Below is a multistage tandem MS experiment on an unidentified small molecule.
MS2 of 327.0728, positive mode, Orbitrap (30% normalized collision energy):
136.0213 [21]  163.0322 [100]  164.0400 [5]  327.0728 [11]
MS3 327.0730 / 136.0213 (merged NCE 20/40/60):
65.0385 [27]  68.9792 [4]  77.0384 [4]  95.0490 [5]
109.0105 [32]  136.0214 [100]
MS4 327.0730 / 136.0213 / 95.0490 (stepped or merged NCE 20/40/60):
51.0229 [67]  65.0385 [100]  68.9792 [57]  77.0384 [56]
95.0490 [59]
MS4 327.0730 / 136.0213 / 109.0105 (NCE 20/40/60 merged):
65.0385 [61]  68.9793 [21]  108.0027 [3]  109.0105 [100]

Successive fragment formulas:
C16H15N4S2+, minus C9H9N3S gives C7H6NS+, minus CHN gives C6H5S+
Which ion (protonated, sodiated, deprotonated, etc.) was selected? [M+H]+. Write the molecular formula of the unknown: C16H14N4S2. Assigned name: 3-[2-(2H-1,4-benzothiazin-3-yl)hydrazino]-2H-1,4-benzothiazine. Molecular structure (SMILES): c1ccc2c(c1)N=C(NNC1=Nc3ccccc3SC1)CS2.
